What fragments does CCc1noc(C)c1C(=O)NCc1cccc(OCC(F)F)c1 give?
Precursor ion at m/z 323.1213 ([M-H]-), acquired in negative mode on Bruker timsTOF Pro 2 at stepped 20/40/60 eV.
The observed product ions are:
s [30-100%] | 323.122
m [5-30%] | 82.030, 92.051, 110.061, 137.036, 152.059, 212.053
w [0-5%] | 65.998, 120.046, 164.051, 252.086, 303.114
